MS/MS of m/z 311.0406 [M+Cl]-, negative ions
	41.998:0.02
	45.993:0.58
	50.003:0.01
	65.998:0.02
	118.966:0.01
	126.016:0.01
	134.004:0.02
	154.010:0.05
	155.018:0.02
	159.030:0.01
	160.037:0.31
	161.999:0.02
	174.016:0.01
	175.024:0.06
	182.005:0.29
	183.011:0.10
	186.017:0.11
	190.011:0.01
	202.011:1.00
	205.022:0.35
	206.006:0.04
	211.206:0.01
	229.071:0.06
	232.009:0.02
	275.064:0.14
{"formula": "C11H11F3N2O3", "class": "Trifluoromethylbenzenes", "name": "flutamide", "smiles": "CC(C)C(=O)Nc1ccc([N+](=O)[O-])c(C(F)(F)F)c1", "instrument": "Orbitrap ID-X", "collision_energy": "NCE 60"}
